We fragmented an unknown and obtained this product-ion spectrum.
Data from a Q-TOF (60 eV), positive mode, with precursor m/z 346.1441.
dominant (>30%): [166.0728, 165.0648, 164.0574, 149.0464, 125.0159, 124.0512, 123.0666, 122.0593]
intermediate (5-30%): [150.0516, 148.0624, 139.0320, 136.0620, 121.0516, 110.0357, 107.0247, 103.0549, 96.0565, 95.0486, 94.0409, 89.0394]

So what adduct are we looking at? [M+H]+
Exact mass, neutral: 345.1356
Which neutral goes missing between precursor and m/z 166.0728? C11H13Cl
Q: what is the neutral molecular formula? C17H20ClN5O
Top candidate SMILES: Cn1ncc2c(=O)[nH]c(NCC(C)(C)Cc3cccc(Cl)c3)nc21
